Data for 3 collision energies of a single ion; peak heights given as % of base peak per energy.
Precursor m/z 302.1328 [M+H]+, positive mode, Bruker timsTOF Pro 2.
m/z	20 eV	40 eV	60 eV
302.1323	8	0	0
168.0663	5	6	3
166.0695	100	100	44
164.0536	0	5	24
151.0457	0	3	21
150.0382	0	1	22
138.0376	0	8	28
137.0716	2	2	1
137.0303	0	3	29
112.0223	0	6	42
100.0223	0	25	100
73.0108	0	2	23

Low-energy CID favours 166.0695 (C9H12NS+), whereas high-energy CID favours 100.0223 (C4H6NS+).
Formula: C16H19N3OS
Smiles: Cc1cncc(C(=O)NC2(c3nc(C)cs3)CCCC2)c1
